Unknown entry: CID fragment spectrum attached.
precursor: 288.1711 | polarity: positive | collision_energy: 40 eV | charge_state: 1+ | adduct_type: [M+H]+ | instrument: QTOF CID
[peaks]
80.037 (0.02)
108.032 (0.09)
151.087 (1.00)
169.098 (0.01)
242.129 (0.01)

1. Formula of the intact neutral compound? C16H21N3O2
2. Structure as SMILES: CCOc1ccc(NC(=O)c2cc(CC(C)C)n[nH]2)cc1
3. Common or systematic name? N-(4-ethoxyphenyl)-3-(2-methylpropyl)-1H-pyrazole-5-carboxamide
